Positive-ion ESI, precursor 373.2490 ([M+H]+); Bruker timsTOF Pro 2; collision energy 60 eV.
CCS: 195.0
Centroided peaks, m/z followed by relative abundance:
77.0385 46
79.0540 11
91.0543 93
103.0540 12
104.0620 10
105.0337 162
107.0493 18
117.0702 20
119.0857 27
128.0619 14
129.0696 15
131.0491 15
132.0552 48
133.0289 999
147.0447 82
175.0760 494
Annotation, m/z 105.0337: C7H5O+
So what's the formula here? C22H32N2O3
Sum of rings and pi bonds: 8
Molecular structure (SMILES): N1(C(=O)c2cccc3c2OCC3(C)C)C(C)CN(C(=O)C(C)(C)C)CC1C
